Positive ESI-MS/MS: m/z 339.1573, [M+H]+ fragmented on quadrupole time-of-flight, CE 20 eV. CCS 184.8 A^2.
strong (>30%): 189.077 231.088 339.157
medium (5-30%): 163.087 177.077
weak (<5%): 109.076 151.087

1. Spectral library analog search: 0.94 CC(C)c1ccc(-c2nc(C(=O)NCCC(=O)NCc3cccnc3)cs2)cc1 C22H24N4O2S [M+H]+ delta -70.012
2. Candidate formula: C17H18N6O2
3. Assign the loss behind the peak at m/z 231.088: C6H8N2
4. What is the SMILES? Cc1noc(-c2cccnc2NCCC(=O)NCc2ccncc2)n1
